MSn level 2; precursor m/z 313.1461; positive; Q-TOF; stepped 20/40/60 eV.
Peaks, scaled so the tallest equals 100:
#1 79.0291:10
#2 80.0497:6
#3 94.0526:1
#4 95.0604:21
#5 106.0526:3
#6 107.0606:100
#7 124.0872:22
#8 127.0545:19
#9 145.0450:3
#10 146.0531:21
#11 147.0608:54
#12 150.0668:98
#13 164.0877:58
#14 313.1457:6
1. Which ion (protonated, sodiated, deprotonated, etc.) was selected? [M+H]+
2. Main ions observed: 164.0877 C10H11FN+, 150.0668 C7H8N3O+, 147.0608 C10H8F+, 146.0531 C10H7F+, 127.0545 C10H7+, 124.0872 C6H10N3+, 107.0606 C6H7N2+, 95.0604 C5H7N2+
3. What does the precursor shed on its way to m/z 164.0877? C7H7N3O
4. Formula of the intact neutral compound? C17H17FN4O
5. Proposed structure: O=C(NCCc1cnccn1)NC1C2Cc3cc(F)ccc3C21
